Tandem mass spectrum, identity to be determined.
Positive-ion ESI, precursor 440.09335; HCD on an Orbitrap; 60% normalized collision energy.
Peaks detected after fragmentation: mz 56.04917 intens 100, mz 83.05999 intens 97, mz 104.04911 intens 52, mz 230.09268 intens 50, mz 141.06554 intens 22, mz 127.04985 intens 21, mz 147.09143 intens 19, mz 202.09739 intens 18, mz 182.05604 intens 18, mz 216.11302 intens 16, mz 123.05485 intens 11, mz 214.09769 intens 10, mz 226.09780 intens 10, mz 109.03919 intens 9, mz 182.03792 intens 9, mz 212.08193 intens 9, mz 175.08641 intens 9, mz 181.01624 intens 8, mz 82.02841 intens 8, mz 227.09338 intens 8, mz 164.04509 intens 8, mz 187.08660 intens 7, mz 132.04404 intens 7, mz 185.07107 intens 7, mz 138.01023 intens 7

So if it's [M+H]+, the molecule itself is 440.09335 - 1.0073 = 439.0861 Da.
Q: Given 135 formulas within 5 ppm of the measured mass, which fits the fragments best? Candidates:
C15H19F2N3O8S 0.0 ppm, 100%
C12H22N7O5PS2 -0.2 ppm, 100%
C13H13F4N7O6 -0.6 ppm, 100%
C21H18ClN5O2S -2.0 ppm, 100%
The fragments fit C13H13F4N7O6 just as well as C21H18ClN5O2S, but the true formula is C21H18ClN5O2S (-2.0 ppm, RDBE 15).
Can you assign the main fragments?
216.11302 C12H14N3O+, loss of C9H5ClN2OS
214.09769 C12H12N3O+, loss of C9H7ClN2OS
147.09143 C9H11N2+, loss of C12H8ClN3O2S
104.04911 C7H6N+, loss of C14H13ClN4O2S
83.05999 C4H7N2+, loss of C17H12ClN3O2S
For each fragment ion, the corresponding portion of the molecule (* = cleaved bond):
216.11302 *C(*)=Nc1c(C)n(C)n(-c2ccccc2)c1=O
214.09769 *C(*)=Nc1c(C)n(C)n(-c2ccccc2)c1=O
104.04911 *N=Cc1ccccc1*
Candidate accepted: Cc1c(N=C2SCC(=O)N2N=Cc2ccccc2Cl)c(=O)n(-c2ccccc2)n1C, C21H18ClN5O2S.
